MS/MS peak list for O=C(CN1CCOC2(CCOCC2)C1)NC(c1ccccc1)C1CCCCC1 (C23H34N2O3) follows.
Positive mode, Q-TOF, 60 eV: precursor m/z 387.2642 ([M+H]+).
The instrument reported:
strong (above 30% of base peak): 91.055
medium (5-30%): 170.119 105.070 97.065
weak (below 5%): 125.084 117.071 110.097 95.086 81.070 79.054
Ion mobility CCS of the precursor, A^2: 204.2
